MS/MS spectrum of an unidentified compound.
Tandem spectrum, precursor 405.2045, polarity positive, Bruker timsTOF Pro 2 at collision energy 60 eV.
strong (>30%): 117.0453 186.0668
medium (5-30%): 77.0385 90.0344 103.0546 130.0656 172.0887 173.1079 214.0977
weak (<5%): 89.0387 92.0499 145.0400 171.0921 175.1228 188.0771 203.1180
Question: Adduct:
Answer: [M+H]+
Question: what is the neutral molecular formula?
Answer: C22H24N6O2
Question: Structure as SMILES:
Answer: Cc1nn(-c2ccccc2)nc1C(=O)Nc1cc(C(N)=O)ccc1N1CCCCC1
